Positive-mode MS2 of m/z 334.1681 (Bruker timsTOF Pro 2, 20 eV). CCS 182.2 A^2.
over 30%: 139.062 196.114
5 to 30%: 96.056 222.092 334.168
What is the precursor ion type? [M+H]+
Possible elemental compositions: C11H23F4N5S (-0.6 ppm), C16H20FN5O2 (+2.2 ppm), C16H29ClNO2P (-4.9 ppm), C19H27NS2 (+7.0 ppm), C10H25ClFN5O4 (+8.7 ppm); 37 CHNOPSFCl formulas within 10 ppm
What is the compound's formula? C16H20FN5O2
Main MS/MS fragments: 222.092 C12H13FNO2+; 196.114 C11H15FNO+; 139.062 C5H7N4O+; 96.056 C4H6N3+
Structure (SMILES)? Cc1cc(C2CN(C(=O)NCc3ncn(C)n3)CCO2)ccc1F
